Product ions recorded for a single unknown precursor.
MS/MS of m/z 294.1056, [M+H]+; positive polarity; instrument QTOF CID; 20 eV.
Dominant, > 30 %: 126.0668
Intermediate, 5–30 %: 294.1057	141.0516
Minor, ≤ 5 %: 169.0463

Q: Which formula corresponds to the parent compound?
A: C14H13F2N3O2
Q: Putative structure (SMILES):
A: Cc1cc(NC(=O)CCc2cc(F)ccc2F)nc(=O)[nH]1
